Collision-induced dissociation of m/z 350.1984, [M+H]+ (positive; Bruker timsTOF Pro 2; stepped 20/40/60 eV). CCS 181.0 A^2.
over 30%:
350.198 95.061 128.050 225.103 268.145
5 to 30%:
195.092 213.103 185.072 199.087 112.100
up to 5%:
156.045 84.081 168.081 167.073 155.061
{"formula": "C20H23N5O", "name": "2-{4-[(1-methyl-1H-imidazol-2-yl)methyl]-1,4-diazepane-1-carbonyl}quinoline", "smiles": "c1ccc2ccc(C(=O)N3CCCN(Cc4nccn4C)CC3)nc2c1"}
